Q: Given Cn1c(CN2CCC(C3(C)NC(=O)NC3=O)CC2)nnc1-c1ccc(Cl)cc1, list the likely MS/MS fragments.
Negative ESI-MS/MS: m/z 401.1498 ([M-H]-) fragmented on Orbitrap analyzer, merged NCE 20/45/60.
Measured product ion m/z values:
Low abundance [up to 5%]: 113.0354 [C4H5N2O2-] 126.0432 208.1089 [C10H14N3O2-] | Less abundant [5 to 30%]: 111.0197 [C4H3N2O2-] 112.0276 210.1248 [C10H16N3O2-] 343.0871 | Abundant [over 30%]: 41.9981 [CNO-] 401.1501 [C19H22ClN6O2-]
